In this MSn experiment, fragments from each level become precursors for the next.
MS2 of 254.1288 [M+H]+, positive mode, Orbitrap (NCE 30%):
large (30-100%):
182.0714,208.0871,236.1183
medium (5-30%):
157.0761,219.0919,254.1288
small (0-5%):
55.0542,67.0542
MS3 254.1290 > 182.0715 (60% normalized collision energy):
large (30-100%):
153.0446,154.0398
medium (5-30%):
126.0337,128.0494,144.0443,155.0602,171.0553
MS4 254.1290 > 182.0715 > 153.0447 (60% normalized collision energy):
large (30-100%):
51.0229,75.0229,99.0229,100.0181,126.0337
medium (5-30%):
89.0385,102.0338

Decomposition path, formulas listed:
C15H16N3O+ -(C4H8O)-> C11H8N3+ -(CH3N)-> C10H5N2+
What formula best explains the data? C15H15N3O. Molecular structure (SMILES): N#Cc1cc2ccccc2nc1N1CCC(O)CC1.
